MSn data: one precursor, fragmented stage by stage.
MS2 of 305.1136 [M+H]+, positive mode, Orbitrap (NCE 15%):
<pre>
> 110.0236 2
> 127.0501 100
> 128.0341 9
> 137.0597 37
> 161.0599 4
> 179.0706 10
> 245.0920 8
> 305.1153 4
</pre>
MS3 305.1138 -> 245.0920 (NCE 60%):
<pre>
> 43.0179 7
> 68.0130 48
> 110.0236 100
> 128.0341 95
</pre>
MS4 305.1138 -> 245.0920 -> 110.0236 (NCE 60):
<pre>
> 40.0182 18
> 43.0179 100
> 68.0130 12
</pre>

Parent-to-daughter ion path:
C15H17N2O5+ -(C2H4O2)-> C13H13N2O3+ -(C8H9NO)-> C5H4NO2+
1. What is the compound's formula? C15H16N2O5
2. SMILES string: COc1cccc(C(CC(=O)O)NC(=O)c2ncoc2C)c1
